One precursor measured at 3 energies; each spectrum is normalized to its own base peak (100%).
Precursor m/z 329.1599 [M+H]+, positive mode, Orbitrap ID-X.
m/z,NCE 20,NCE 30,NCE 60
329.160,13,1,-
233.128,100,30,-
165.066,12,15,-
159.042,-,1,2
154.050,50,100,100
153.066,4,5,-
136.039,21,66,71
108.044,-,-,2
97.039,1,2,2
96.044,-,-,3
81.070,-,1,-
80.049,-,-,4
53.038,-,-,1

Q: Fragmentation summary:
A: 233.128 C13H17N2O2+; 165.066 C8H9N2O2+; 136.039 C7H6NO2+
Q: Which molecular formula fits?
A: C17H20N4O3
Q: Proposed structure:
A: Cn1cccc(C(=O)N2CCC(COc3ncccn3)CC2)c1=O
